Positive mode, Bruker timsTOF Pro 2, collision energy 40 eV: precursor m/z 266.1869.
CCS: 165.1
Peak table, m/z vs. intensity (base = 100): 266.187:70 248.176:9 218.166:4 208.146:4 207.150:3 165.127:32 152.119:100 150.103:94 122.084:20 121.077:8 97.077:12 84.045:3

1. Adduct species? [M+H]+
2. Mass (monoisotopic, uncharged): 265.1790
3. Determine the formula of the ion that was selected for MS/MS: C14H24N3O2+
4. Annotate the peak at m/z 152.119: C8H14N3+
5. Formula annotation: C14H23N3O2
6. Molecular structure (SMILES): CCc1nc(C)cc(N(C)CC2(O)CCOCC2)n1
